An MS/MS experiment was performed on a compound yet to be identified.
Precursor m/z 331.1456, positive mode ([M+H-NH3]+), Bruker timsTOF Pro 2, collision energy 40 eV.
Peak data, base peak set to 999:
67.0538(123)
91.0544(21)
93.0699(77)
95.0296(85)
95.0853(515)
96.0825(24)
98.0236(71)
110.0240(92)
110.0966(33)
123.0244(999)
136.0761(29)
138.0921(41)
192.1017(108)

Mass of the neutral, [M+H-NH3]+ basis: 331.1456 + 16.0193 = 347.1649 Da
Taking C18H22FN3O3 from the 48 candidates at 10 ppm (+1.0 ppm error, RDBE 9).
Diagnostic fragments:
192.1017 C11H14NO2+, loss of C7H6FNO
123.0244 C7H4FO+, loss of C11H16N2O2
110.0966 C7H12N+, loss of C11H8FNO3
110.0240 C5H4NO2+, loss of C13H16FNO
98.0236 C4H4NO2+, loss of C14H16FNO
95.0853 C7H11+, loss of C11H9FN2O3
95.0296 C6H4F+, loss of C12H16N2O3
93.0699 C7H9+, loss of C11H11FN2O3
67.0538 C5H7+, loss of C13H13FN2O3
Cleaved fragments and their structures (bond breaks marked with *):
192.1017 *C(=O)CC(*)C(=O)N1CCCC2(CC2)C1
123.0244 *C(=O)c1ccccc1F
110.0966 *N1CCCC2(CC2)C1
98.0236 *C(=O)C(*)CC(N)=O
Pretty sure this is 4-{5-azaspiro[2.5]octan-5-yl}-3-[(2-fluorophenyl)formamido]-4-oxobutanamide, C18H22FN3O3, SMILES NC(=O)CC(NC(=O)c1ccccc1F)C(=O)N1CCCC2(CC2)C1.
